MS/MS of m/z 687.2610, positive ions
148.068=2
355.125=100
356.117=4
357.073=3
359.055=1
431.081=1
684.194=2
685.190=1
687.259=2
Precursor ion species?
[2M+Na]+
Provide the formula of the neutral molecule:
C15H19F3N2O3
MS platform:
Bruker timsTOF Pro 2
Which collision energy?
20/40/60 eV combined
Collision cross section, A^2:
238.3
